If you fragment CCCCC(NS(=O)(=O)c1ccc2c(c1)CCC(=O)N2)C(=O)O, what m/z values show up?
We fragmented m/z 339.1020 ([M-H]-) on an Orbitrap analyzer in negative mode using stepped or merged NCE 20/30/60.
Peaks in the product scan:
INTENSE [30-100%]: [146.060 [C9H8NO-]; 210.021 [C9H8NO3S-]; 225.032 [C9H9N2O3S-]; 339.099 [C15H19N2O5S-]]
MODERATE [5-30%]: [144.045 [C9H6NO-]; 161.071]
FAINT [0-5%]: [63.962 [O2S-]; 79.980 [H2NO2S-]; 133.040]
